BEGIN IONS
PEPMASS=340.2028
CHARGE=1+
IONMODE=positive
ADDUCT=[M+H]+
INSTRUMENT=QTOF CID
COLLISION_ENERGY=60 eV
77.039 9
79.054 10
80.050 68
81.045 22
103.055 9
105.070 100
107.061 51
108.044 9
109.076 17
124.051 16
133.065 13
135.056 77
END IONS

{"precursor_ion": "C20H26N3O2+", "formula": "C20H25N3O2", "rdbe": "10", "smiles": "C(C(C)C)n1ncc(C(=O)NC2COc3ccc(C)cc32)c1C1CC1"}
